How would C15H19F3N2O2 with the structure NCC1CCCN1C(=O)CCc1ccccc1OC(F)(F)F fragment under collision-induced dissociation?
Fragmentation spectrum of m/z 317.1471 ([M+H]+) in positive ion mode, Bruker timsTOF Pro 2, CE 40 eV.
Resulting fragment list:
DOMINANT [30-100%]	84.082 [C5H10N+] 189.053 [C9H8F3O+] 300.122 [C15H17F3NO2+]
INTERMEDIATE [5-30%]	101.109 [C5H13N2+] 103.055 109.046 123.061 169.046 [C9H7F2O+] 175.038 [C8H6F3O+]
MINOR [0-5%]	125.084 [C7H11NO+] 146.060 [C9H8NO+] 148.076 [C9H10NO+] 149.041 149.061 [C9H9O2+]
